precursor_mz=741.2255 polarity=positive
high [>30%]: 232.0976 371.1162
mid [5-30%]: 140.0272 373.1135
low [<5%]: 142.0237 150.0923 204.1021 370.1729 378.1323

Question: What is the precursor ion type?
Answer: [2M+H]+
Question: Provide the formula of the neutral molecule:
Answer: C20H19ClN2O3
Question: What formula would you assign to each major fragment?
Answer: 371.1162 C20H20ClN2O3+; 232.0976 C13H14NO3+; 204.1021 C12H14NO2+; 140.0272 C7H7ClN+
Question: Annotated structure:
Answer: O=C(C1CC(=O)N(c2ccccc2Cl)C1)N1CCc2c(O)cccc2C1
Question: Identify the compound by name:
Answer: 1-(2-chlorophenyl)-4-(5-hydroxy-1,2,3,4-tetrahydroisoquinoline-2-carbonyl)pyrrolidin-2-one
Question: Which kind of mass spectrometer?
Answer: Bruker timsTOF Pro 2
Question: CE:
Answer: 40 eV
Question: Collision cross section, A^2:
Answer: 257.1
